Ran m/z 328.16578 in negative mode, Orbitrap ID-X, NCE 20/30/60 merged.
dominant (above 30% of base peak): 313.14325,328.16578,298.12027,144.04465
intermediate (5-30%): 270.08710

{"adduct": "[M-H]-", "candidate_formulas": "C15H27ClF3NO (-0.8 ppm), C18H23N3O3 (-2.7 ppm), C11H28FN5OS2 (+3.4 ppm), C10H25ClFN7O2 (-3.6 ppm), C12H28ClN3O5 (+4.0 ppm); 17 CHNOPSFCl formulas within 5 ppm", "formula": "C18H23N3O3", "fragments": "313.14325 C17H19N3O3-, 298.12027 C16H16N3O3-, 270.08710 C14H12N3O3-", "smiles": "n1c(Nc2cc(OC)c(OC)c(OC)c2)cc(C2CCC2)nc1C"}
